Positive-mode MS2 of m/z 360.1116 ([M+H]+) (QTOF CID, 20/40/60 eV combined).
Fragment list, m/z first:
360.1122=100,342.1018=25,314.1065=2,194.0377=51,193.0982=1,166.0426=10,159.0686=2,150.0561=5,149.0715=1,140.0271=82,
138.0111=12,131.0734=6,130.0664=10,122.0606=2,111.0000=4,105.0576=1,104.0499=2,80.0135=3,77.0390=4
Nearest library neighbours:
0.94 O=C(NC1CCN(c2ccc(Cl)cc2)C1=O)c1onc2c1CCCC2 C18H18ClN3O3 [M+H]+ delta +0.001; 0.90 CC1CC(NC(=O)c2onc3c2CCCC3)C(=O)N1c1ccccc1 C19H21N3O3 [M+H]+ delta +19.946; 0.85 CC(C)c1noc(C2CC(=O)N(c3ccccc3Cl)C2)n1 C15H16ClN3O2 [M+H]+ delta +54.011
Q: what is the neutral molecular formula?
C18H18ClN3O3
Which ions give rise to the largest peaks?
342.1018 C18H17ClN3O2+; 194.0377 C10H9ClNO+; 166.0426 C9H9ClN+; 150.0561 C8H8NO2+; 140.0271 C7H7ClN+; 138.0111 C7H5ClN+; 131.0734 C9H9N+; 130.0664 C9H8N+
Which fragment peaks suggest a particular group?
77.0390 = phenyl
What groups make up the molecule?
amide, lactam, benzene ring, aryl chloride
Top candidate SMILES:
O=C(NC1CCN(c2ccccc2Cl)C1=O)c1onc2c1CCCC2
Name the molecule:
N-[1-(2-chlorophenyl)-2-oxopyrrolidin-3-yl]-4,5,6,7-tetrahydro-2,1-benzoxazole-3-carboxamide
